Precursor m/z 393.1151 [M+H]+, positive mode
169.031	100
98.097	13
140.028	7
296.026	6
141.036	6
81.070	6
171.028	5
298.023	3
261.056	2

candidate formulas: C14H24Cl2F2N2O4 (-0.8 ppm), C18H21ClN4O2S (+1.1 ppm), C13H21ClF4N4OS (+4.5 ppm); 171 CHNOPSFCl formulas within 10 ppm
formula: C18H21ClN4O2S
smiles: CN(C(=O)CSc1nnc(COc2ccccc2Cl)n1C)C1=CCCC1
instrument: Bruker timsTOF Pro 2
collision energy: 40 eV
ccs: 195.2
